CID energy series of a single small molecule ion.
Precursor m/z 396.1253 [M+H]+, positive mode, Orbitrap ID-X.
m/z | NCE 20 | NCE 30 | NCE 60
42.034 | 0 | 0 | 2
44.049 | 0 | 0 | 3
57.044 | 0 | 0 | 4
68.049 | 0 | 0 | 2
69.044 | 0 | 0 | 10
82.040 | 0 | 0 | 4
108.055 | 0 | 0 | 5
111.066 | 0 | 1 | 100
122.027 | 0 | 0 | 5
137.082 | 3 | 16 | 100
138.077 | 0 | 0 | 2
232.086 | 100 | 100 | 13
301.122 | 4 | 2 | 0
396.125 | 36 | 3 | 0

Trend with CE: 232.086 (C7H14N5O2S+) dominant early, 111.066 (C4H7N4+) dominant late.
- For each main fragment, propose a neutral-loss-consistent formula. 232.086 C7H14N5O2S+, 137.082 C6H9N4+, 111.066 C4H7N4+
- What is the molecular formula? C17H22ClN5O2S
- Identify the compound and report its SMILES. CC(NS(C)(=O)=O)c1nnc(N2CC=C(c3cccc(Cl)c3)CC2)n1C
